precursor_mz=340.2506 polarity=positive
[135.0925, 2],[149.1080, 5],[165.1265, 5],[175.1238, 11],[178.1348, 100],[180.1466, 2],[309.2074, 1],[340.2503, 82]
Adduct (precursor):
[M+H]+
Formula:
C20H29N5
Can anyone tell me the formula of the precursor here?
C20H30N5+
Peak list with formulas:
178.1348 C10H16N3+; 175.1238 C11H15N2+; 165.1265 C9H15N3+; 149.1080 C9H13N2+
Output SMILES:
CN(Cc1ccnc(N(C)C)c1)CC1CCN(C)C1c1cccnc1
Instrument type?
Bruker timsTOF Pro 2
Collision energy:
20 eV
Collision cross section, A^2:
179.6
